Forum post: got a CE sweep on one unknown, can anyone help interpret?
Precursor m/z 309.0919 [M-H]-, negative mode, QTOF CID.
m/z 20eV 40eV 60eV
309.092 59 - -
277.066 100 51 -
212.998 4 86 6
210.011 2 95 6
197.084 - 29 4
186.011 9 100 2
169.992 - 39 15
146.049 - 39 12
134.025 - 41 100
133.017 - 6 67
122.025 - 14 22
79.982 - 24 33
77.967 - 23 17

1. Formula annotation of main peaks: 277.066 C13H13N2O3S-, 212.998 C7H5N2O4S-, 210.011 C8H6N2O3S-, 169.992 C6H4NO3S-, 79.982 H2NO2S-, 77.967 NO2S-
2. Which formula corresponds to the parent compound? C14H18N2O4S
3. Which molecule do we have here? 2-(cyclopent-2-en-1-yl)-N-(2-methoxy-5-sulfamoylphenyl)acetamide
4. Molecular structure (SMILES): COc1ccc(S(N)(=O)=O)cc1NC(=O)CC1C=CCC1
